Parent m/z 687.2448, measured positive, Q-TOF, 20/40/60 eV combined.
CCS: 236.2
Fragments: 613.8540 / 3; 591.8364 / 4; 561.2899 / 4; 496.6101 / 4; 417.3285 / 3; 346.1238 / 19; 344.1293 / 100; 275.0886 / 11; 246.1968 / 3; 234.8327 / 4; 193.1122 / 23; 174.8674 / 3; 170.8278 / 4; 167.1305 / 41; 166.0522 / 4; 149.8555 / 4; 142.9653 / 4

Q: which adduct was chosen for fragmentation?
[2M+H]+
Anyone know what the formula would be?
C17H18ClN5O
Chemical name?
3-chloro-2-{3-[(1H-1,2,3-triazol-1-yl)methyl]piperidine-1-carbonyl}-1H-indole
Elucidated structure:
[nH]1c(C(=O)N2CCCC(Cn3ccnn3)C2)c(Cl)c2ccccc12
